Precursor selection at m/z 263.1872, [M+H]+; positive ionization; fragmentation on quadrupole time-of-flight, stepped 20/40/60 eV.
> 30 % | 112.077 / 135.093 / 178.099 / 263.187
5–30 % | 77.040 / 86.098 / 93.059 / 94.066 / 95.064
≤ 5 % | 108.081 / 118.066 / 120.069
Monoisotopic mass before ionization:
262.1794
Possible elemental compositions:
C14H22N4O (+2.1 ppm), C14H30S2 (+3.9 ppm), C13H27ClN2O (-4.8 ppm), C13H26O5 (+7.2 ppm), C7H19FN10 (+8.0 ppm); 7 CHNOPSFCl formulas within 10 ppm
Write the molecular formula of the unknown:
C14H22N4O
Q: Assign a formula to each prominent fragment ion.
178.099 C9H12N3O+; 135.093 C8H11N2+; 112.077 C6H10NO+
Substructure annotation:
urea; piperidine; pyrazole
What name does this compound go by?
N-(3-methyl-4,5,6,7-tetrahydro-1H-indazol-5-yl)piperidine-1-carboxamide
Propose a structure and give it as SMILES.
Cc1n[nH]c2c1CC(NC(=O)N1CCCCC1)CC2
